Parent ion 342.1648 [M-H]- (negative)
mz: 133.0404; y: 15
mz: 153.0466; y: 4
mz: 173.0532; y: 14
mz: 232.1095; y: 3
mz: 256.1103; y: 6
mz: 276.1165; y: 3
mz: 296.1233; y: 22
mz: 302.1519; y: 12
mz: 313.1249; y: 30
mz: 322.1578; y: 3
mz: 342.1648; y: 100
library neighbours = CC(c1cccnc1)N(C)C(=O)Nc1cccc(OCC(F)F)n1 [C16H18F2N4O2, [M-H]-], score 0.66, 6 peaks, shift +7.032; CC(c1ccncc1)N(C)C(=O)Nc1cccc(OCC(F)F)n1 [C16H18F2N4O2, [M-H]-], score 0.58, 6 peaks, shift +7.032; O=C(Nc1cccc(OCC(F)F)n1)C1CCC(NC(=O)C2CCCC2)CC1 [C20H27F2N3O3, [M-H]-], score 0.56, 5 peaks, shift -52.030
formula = C16H23F2N3O3
groups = amide; pyridine; piperidine
smiles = CCON1CCC(CC(=O)Nc2cccc(OCC(F)F)n2)CC1
instrument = Bruker timsTOF Pro 2
collision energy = 20 eV
ccs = 188.7
